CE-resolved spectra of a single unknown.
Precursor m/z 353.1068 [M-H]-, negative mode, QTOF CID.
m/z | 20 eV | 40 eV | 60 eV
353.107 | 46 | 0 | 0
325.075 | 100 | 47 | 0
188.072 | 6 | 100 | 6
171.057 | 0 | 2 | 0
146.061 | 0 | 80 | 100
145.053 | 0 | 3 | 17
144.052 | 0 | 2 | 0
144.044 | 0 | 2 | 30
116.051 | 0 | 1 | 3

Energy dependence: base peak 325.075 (C18H14ClN2O2-) at low CE -> 146.061 (C9H8NO-) at high CE.
{"fragments": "325.075 C18H14ClN2O2-; 146.061 C9H8NO-; 144.044 C9H6NO-", "formula": "C20H19ClN2O2", "smiles": "O=C1CCc2cc(C(=O)NC3(c4ccc(Cl)cc4)CCC3)ccc2N1", "name": "N-[1-(4-chlorophenyl)cyclobutyl]-2-oxo-1,2,3,4-tetrahydroquinoline-6-carboxamide"}
